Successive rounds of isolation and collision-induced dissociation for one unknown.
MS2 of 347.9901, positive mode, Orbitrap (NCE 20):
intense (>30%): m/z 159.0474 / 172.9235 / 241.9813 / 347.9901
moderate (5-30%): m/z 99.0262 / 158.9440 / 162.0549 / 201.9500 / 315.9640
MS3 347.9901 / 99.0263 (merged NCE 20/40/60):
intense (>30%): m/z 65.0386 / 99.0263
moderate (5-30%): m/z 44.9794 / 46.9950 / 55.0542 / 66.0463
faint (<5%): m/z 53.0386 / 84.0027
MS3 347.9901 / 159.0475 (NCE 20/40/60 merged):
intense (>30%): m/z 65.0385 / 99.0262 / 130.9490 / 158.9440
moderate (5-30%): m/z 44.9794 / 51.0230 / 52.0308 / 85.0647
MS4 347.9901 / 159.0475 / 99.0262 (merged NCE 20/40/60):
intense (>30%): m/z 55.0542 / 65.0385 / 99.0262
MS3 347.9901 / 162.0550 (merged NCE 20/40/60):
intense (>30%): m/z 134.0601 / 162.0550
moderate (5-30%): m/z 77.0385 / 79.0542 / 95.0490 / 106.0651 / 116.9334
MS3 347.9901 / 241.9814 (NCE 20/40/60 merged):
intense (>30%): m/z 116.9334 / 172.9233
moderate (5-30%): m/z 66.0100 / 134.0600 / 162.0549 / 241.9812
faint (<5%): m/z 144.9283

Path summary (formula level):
C12H15BrNO4S+, minus C7H8BrNO4 gives C5H7S+
C12H15BrNO4S+, minus C5H4BrNO2 gives C7H11O2S+, minus C2H4O2 gives C5H7S+
C12H15BrNO4S+, minus C3H7BrO2S gives C9H8NO2+
C12H15BrNO4S+, minus C3H6O2S gives C9H9BrNO2+
ADDUCT: [M+H]+
FORMULA: C12H14BrNO4S
SMILES: COC(=O)CSC1CCN(C(=O)c2ccc(Br)o2)C1
